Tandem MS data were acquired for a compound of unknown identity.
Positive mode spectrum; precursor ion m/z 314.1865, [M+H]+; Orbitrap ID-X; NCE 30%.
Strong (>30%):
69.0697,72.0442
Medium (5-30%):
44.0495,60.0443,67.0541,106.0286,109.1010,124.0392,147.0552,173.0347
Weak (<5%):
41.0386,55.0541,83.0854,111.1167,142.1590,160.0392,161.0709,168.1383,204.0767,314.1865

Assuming [M+H]+, what neutral mass results? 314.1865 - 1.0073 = 313.1792 Da.
13 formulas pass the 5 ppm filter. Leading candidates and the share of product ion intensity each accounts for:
C9H25FN7O2P +0.3 ppm, 86%
C18H23N3O2 +0.6 ppm, 100%
C15H24FN3O3 -3.0 ppm, 89%
C16H28NO3P -4.7 ppm, 89%
Chosen: C18H23N3O2. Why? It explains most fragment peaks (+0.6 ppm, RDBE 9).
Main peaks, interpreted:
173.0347 C9H5N2O2+, loss of C9H19N
124.0392 C6H6NO2+, loss of C12H18N2
109.1010 C8H13+, loss of C10H11N3O2
72.0442 C3H6NO+, loss of C15H18N2O
69.0697 C5H9+, loss of C13H15N3O2
60.0443 C2H6NO+, loss of C16H18N2O
44.0495 C2H6N+, loss of C16H18N2O2
Substructures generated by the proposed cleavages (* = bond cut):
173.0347 *C(=O)c1cc(-c2cccnc2)on1
109.1010 *CCC1CCCCC1
72.0442 *CN(C)C(*)=O
69.0697 *CCCCC*
Identified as c1(-c2cc(C(=O)N(C)CCC3CCCCC3)no2)cccnc1 (molecular formula C18H23N3O2).
